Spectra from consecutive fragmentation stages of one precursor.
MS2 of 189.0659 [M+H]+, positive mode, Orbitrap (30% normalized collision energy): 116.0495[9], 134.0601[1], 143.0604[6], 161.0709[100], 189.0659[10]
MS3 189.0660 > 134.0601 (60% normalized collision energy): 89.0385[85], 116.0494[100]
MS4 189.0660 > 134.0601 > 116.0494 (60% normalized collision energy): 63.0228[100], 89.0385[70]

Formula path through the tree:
C10H9N2O2+ -(C2HNO)-> C8H8NO+ -(H2O)-> C8H6N+
Provide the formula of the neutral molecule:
C10H8N2O2
Molecular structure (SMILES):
Nc1cc(C(=O)O)nc2ccccc12
